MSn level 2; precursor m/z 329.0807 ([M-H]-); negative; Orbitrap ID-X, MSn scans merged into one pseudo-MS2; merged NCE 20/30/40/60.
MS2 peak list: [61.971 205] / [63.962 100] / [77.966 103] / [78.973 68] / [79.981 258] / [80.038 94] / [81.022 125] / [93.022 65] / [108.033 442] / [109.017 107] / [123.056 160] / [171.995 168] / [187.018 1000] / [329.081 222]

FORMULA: C13H18N2O6S
FRAGMENTS: 187.018 C6H7N2O3S-, 79.981 H2NO2S-, 61.971 NOS-
SMILES: COc1cncc(S(=O)(=O)NCC2(C(=O)O)CCOCC2)c1
